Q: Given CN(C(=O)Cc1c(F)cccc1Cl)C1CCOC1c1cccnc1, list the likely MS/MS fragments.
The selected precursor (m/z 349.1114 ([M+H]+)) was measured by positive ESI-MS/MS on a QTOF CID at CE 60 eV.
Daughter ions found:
[77.040, 0.15] [79.042, 0.21] [80.050, 0.43] [91.055, 0.11] [92.051, 0.07] [93.057, 0.07] [93.071, 0.08] [94.065, 0.10] [103.055, 0.31] [105.058, 0.06] [108.045, 0.11] [110.062, 0.09] [118.066, 0.12] [120.081, 0.18] [121.066, 0.16] [130.066, 0.44] [131.050, 0.53] [133.054, 0.18] [143.006, 0.81] [148.076, 1.00]
